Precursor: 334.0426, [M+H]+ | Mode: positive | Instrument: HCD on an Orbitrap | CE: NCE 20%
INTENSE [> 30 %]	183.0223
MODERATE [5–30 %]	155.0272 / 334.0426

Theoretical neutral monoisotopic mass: 333.0354. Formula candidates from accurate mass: C13H11N5O2S2 (-0.3 ppm), C12H11Cl2F2N5 (-1.9 ppm), C8H14F2N3O5PS (-2.0 ppm); 49 CHNOPSFCl formulas within 5 ppm. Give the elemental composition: C13H11N5O2S2. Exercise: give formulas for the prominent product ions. 183.0223 C7H7N2O2S+; 155.0272 C6H7N2OS+. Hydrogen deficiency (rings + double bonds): 11.
